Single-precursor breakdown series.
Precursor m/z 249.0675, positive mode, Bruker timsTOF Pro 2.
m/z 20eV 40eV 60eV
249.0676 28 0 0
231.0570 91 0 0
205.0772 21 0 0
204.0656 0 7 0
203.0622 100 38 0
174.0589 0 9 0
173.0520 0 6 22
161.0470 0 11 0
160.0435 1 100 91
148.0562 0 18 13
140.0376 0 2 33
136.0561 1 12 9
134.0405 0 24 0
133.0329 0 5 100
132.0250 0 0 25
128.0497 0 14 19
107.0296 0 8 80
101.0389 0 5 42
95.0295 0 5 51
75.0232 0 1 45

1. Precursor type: [M+H]+
2. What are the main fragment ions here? 231.0570 C12H8FN2O2+, 205.0772 C11H10FN2O+, 203.0622 C11H8FN2O+, 173.0520 C10H6FN2+, 160.0435 C9H5FN2+, 95.0295 C6H4F+, 75.0232 C6H3+
3. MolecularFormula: C12H9FN2O3
4. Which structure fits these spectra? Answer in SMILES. c1cccc(F)c1-n1nc(C(=O)O)c(=O)cc1C
